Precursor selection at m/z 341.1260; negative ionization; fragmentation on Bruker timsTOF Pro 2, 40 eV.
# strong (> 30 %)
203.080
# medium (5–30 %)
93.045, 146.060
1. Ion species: [M-H]-
2. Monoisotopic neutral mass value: 342.1328
3. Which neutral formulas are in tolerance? C17H18N4O4 (+1.4 ppm), C16H22O8 (+5.3 ppm), C10H23FN6O2S2 (+7.3 ppm); 67 CHNOPSFCl formulas within 10 ppm
4. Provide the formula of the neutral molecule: C17H18N4O4
5. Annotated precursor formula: C17H17N4O4-
6. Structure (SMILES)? Cc1ccc(NC(=O)Cn2c(=O)c(C#N)cn(CCO)c2=O)c(C)c1
